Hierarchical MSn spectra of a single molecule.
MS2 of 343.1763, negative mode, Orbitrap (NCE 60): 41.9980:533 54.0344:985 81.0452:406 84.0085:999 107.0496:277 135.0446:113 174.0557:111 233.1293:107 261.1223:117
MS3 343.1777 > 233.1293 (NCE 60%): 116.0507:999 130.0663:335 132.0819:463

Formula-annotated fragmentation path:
C18H23N4O3- -(C5H6N2O)-> C13H17N2O2-
ADDUCT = [M-H]-
FORMULA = C18H24N4O3
SMILES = Cc1cc(C(=O)NCC(O)c2ccnn2C)ccc1N1CCOCC1
